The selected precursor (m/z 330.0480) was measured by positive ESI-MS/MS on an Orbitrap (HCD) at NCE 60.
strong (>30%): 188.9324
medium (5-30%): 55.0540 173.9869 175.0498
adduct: [M+H]+
formula: C15H17Cl2NOS
smiles: O=C1CSC(c2cccc(Cl)c2Cl)N1C1CCCCC1
